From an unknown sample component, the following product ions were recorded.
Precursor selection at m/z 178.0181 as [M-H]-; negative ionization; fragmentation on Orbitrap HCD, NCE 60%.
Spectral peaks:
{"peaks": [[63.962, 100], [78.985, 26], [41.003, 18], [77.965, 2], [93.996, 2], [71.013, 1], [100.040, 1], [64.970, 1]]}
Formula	C5H9NO4S
Smiles	CS(=O)(=O)N1CC(C(=O)O)C1
